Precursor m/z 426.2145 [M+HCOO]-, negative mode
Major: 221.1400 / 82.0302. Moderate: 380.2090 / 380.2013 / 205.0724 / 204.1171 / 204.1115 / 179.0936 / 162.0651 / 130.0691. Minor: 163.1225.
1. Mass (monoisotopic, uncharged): 381.2165
2. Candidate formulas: C17H32FNO7 (0.0 ppm), C21H27N5O2 (-0.5 ppm), C14H32N5O5P (+5.7 ppm), C15H29F2N5O4 (-6.5 ppm); 35 CHNOPSFCl formulas within 10 ppm
3. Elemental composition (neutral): C21H27N5O2
4. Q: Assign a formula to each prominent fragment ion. 380.2090 C21H26N5O2-; 204.1171 C11H14N3O-; 82.0302 C4H4NO-
5. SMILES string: CC1c2ccccc2CN1C(=O)NC1CCC(=O)NC1c1ccnn1C(C)C
6. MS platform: Bruker timsTOF Pro 2
7. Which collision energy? 40 eV
8. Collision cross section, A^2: 202.7
